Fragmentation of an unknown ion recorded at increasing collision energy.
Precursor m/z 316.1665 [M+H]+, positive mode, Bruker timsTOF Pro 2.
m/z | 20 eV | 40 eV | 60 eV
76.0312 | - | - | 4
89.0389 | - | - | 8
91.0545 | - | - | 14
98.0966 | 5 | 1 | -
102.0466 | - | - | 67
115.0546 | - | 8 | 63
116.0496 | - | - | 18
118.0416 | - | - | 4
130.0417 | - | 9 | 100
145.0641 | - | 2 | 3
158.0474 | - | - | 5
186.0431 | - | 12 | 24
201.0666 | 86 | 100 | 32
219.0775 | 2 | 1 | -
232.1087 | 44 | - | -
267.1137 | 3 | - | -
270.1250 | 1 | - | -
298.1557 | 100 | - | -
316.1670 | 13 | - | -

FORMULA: C17H21N3O3
SMILES: COc1ccccc1-c1cc(C(=O)N(C)CC2(CO)CC2)[nH]n1
NAME: N-{[1-(hydroxymethyl)cyclopropyl]methyl}-3-(2-methoxyphenyl)-N-methyl-1H-pyrazole-5-carboxamide
